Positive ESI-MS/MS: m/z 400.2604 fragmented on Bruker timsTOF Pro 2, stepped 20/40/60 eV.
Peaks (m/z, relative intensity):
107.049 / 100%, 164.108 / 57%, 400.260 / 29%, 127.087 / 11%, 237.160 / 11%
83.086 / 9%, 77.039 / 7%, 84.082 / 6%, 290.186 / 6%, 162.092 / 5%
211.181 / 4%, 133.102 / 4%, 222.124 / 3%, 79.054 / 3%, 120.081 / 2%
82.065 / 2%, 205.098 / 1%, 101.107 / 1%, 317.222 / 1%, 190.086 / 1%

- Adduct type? [M+H]+
- Diagnostic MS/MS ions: 84.082 = tetrahydropyridinium (piperidine type), 77.039 = phenyl
- What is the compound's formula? C23H33N3O3
- Predicted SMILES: O=C(C1CCCCC1)N1CCC(NC(=O)N(Cc2cccc(O)c2)C2CC2)CC1
